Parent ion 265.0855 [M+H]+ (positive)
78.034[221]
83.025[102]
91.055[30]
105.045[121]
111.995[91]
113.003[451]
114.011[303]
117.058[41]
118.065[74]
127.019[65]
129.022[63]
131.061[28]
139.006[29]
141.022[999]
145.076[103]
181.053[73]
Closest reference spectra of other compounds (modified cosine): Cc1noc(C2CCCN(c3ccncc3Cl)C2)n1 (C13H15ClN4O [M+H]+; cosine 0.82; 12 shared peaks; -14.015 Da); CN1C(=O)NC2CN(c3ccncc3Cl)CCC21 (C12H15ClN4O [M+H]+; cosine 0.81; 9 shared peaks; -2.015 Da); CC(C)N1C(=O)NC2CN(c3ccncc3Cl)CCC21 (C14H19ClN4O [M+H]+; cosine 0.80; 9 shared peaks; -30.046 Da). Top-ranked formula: C12H13ClN4O. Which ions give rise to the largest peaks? 145.076 C9H9N2+, 141.022 C6H6ClN2+, 114.011 C5H5ClN+, 105.045 C6H5N2+, 78.034 C5H4N+. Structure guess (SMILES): Cc1noc(C2CCN(c3ccncc3Cl)C2)n1. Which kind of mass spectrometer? Bruker timsTOF Pro 2. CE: 60 eV. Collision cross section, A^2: 160.1.
